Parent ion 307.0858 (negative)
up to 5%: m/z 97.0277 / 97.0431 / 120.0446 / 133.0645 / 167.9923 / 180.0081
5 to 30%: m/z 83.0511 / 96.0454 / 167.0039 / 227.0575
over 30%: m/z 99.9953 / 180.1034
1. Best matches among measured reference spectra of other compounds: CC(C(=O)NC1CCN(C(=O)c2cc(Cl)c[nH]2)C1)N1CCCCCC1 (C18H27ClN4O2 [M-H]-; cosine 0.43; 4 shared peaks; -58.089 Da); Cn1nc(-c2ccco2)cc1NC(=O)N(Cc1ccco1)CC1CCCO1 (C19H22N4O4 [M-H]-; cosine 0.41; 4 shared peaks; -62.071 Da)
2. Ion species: [M-H]-
3. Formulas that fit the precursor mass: C15H17ClN2O3 (+1.0 ppm), C13H16N4O3S (-4.0 ppm), C7H15F3N4O6 (-4.2 ppm); 55 CHNOPSFCl formulas within 10 ppm
4. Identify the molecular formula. C15H17ClN2O3
5. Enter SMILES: O=C(c1cc(Cl)c[nH]1)N(Cc1ccco1)CC1CCCO1
6. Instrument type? Bruker timsTOF Pro 2
7. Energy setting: 40 eV
8. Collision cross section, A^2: 172.2
